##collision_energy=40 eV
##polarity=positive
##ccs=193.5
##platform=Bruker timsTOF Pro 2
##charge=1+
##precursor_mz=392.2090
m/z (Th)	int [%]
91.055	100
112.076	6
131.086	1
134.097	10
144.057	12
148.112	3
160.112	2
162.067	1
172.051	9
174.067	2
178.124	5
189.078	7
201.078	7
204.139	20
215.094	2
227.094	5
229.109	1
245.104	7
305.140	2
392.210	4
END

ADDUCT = [M+H]+
FORMULA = C22H25N5O2
SMILES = O=C(NCC1CN(Cc2ccccc2)CCCO1)c1cc(-n2cccn2)ccn1
NAME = N-[(4-benzyl-1,4-oxazepan-2-yl)methyl]-4-(1H-pyrazol-1-yl)pyridine-2-carboxamide
